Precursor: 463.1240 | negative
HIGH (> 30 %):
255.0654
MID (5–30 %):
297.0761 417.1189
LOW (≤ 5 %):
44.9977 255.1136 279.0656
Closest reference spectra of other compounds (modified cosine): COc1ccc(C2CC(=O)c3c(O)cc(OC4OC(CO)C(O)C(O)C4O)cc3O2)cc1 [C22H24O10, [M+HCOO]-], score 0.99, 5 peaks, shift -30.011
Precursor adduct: [M+HCOO]-
Empirical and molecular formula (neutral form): C21H22O9
Precursor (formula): C22H23O11-
What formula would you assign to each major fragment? 417.1189 C21H21O9-; 297.0761 C17H13O5-; 279.0656 C17H11O4-; 255.0654 C15H11O4-; 44.9977 CHO2-
In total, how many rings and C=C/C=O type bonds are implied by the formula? 11
Any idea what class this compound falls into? Phenylpropanoids and polyketides > Flavonoids
What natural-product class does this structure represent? Shikimates and Phenylpropanoids / Flavonoids / Flavanones
Inferred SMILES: O=C1CC(c2ccccc2)Oc2cc(OC3OC(CO)C(O)C(O)C3O)cc(O)c21
Common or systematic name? Pinocembrin-7-O-D-glucoside
In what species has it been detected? Viscum articulatum, Viscum coloratum
Instrument: Orbitrap ID-X
Collision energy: 20% (normalized)
